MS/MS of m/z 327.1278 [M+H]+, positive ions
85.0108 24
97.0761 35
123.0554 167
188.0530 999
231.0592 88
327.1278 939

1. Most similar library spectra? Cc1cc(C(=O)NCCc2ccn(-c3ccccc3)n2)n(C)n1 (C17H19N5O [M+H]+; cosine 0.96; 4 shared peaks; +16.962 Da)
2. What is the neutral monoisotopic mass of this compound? 326.1201
3. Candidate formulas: C17H18N4OS (+1.2 ppm), C15H20FN2O3P (+3.0 ppm), C9H22N6O3S2 (+3.2 ppm); 23 CHNOPSFCl formulas within 5 ppm
4. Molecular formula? C17H18N4OS
5. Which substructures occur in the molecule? amide, benzene ring, pyrazole, thiazole
6. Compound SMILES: Cc1cc(C(=O)NCCc2csc(-c3ccccc3)n2)n(C)n1
7. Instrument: Orbitrap ID-X
8. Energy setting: 20% (normalized)
